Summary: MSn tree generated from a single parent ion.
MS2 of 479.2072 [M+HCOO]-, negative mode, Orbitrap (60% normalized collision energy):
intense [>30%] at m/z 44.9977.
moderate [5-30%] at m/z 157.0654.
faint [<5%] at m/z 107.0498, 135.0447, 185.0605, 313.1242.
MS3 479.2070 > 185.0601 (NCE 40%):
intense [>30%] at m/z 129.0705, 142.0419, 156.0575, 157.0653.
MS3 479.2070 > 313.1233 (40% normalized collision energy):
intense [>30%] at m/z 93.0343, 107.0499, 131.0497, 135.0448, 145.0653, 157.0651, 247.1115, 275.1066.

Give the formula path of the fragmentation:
C25H32FO8- -(C13H23FO6)-> C12H9O2-
{"formula": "C24H31FO6", "smiles": "CC1(C)OC2CC3C4CC(F)C5=CC(=O)C=CC5(C)C4C(O)CC3(C)C2(C(=O)CO)O1", "name": "flunisolide"}
